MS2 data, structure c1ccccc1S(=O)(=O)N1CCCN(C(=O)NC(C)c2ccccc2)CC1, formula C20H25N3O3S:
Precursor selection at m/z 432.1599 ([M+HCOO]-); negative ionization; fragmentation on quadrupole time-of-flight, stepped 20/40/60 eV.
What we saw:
mass, RA, Ion
91.981, 4, CH2NO2S-
141.001, 6, C6H5O2S-
156.010, 6, 
239.086, 100, C11H15N2O2S-
272.161, 2, 
272.167, 4, 
342.084, 3, 
Ion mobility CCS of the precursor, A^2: 194.6
